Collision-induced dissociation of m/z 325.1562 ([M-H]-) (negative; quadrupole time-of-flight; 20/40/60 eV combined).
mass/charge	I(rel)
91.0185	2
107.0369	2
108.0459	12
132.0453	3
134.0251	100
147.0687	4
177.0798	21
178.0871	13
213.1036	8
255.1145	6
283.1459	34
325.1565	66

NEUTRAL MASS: 326.1630
PRECURSOR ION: C19H21N2O3-
FRAGMENTS: 283.1459 C17H19N2O2-, 255.1145 C15H15N2O2-, 213.1036 C13H13N2O-, 178.0871 C10H12NO2-, 177.0798 C10H11NO2-, 147.0687 C9H9NO-, 134.0251 C7H4NO2-, 108.0459 C6H6NO-
NEUTRAL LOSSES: C2H2O (ketene) to 283.1459
FORMULA: C19H22N2O3
RDBE: 10
GROUPS: amide, benzene ring
SMILES: N(C(C)=O)c1cccc(COc2cccc(NC(=O)C(C)C)c2)c1
